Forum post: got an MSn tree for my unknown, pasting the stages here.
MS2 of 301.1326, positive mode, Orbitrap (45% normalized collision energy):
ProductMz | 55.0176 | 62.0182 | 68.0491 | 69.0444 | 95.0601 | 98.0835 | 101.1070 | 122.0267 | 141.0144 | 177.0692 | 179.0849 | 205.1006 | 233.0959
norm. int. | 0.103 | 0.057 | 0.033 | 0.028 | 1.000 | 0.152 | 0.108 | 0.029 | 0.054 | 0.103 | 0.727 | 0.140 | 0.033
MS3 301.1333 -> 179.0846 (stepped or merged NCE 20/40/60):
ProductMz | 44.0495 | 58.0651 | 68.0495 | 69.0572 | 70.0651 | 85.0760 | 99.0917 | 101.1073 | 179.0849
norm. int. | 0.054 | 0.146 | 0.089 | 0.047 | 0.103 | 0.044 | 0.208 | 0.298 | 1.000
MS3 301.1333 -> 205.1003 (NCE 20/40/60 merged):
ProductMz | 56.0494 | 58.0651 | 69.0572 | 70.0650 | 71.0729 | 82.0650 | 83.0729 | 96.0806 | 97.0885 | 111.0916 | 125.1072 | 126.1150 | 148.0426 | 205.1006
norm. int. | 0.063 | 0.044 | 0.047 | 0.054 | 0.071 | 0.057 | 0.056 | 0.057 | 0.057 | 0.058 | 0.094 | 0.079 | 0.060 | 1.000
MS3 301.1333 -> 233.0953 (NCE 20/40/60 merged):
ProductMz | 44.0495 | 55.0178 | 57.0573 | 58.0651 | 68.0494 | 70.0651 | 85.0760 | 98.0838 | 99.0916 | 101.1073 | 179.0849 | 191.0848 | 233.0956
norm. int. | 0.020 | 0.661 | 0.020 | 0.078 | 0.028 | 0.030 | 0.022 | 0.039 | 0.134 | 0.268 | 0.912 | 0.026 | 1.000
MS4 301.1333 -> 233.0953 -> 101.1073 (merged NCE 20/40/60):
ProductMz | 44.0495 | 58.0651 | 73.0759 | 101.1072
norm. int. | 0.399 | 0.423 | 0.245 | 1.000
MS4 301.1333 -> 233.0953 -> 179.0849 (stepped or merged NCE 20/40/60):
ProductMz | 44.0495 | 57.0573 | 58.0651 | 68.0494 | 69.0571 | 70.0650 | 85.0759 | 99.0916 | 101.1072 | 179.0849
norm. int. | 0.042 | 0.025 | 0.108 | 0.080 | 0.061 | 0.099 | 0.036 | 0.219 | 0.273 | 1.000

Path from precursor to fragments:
C12H21N4O3S+ -(C6H6N2O)-> C6H15N2O2S+
C12H21N4O3S+ -(C4H4N2O)-> C8H17N2O2S+
C12H21N4O3S+ -(C3H4N2)-> C9H17N2O3S+ -(C4H4O3S)-> C5H13N2+
C12H21N4O3S+ -(C3H4N2)-> C9H17N2O3S+ -(C3H2O)-> C6H15N2O2S+
Adduct	[M+H]+
Formula	C12H20N4O3S
Smiles	CC(C(=O)N1CCCN(S(C)(=O)=O)CC1)n1cccn1
